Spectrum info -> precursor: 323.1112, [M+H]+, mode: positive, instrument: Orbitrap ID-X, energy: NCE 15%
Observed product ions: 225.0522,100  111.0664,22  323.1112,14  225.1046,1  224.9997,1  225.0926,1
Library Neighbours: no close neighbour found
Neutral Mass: 322.1041
Candidate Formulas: C15H13F3N4O (-0.7 ppm), C13H18N6S2 (+1.5 ppm), C11H22Cl2F2N2O2 (+4.0 ppm), C16H18O7 (-4.1 ppm); 33 CHNOPSFCl formulas within 5 ppm
Formula: C15H13F3N4O
Groups: benzene ring; furan; trifluoromethyl
Smiles: Cc1nc(NCc2ccc(-c3cccc(C(F)(F)F)c3)o2)n[nH]1
